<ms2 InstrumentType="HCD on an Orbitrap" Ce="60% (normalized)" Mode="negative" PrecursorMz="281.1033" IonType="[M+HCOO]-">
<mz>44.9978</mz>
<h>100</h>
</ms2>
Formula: C13H16O4
Class: Acetophenones
Smiles: CC(=O)c1ccc2c(c1)C(O)C(C(C)(C)O)O2
